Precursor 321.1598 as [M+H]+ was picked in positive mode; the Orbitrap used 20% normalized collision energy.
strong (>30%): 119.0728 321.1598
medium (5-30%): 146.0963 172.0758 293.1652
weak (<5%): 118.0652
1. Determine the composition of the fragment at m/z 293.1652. C19H21N2O+
2. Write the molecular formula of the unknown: C20H20N2O2
3. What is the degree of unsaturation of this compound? 12
4. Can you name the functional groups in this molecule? imide; aniline nitrogen; benzene ring
5. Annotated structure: CCc1ccccc1N1C(=O)CC(N2CCc3ccccc32)C1=O
6. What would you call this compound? 3-(2,3-dihydro-1H-indol-1-yl)-1-(2-ethylphenyl)pyrrolidine-2,5-dione
